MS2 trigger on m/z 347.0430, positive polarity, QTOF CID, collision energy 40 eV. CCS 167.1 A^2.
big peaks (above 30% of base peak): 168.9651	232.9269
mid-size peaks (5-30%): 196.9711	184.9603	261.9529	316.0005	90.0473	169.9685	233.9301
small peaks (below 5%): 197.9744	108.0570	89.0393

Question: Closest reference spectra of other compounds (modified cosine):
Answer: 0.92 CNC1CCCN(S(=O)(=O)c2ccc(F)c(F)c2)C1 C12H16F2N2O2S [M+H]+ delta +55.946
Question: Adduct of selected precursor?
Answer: [M+H]+
Question: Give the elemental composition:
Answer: C13H19BrN2O2S
Question: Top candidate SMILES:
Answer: CNC1CCCN(S(=O)(=O)c2ccc(C)cc2Br)C1
